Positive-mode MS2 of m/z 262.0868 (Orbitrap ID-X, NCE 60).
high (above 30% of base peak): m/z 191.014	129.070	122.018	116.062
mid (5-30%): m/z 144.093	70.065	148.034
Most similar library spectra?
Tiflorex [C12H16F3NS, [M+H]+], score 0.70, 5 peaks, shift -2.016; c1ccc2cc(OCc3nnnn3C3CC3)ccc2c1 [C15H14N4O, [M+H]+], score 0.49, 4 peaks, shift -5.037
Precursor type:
[M+H]+
Monoisotopic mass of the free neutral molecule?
261.0799
Formula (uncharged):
C12H14F3NS
What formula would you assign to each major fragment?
191.014 C8H6F3S+, 148.034 C9H8S+, 144.093 C11H12+, 129.070 C10H9+, 122.018 C7H6S+, 116.062 C9H8+, 70.065 C4H8N+
Index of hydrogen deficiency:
5
Top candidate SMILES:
c1(SC(F)(F)F)ccc(C2CCCNC2)cc1
